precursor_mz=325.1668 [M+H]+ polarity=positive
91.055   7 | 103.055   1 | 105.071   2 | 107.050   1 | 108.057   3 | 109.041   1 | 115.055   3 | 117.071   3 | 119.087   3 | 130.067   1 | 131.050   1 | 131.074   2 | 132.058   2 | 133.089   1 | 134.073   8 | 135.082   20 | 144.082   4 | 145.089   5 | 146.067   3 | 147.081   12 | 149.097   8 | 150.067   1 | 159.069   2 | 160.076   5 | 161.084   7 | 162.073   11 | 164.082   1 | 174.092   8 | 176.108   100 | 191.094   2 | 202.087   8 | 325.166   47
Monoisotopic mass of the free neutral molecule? 324.1586. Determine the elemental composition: C18H20N4O2. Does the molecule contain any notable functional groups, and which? methoxy, tertiary amine, benzene ring, pyrazole. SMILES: COc1ccc2c(c1)CN(Cc1cc(-c3cnn(C)c3)no1)CC2. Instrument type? Bruker timsTOF Pro 2. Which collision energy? 20/40/60 eV combined. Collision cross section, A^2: 186.2.
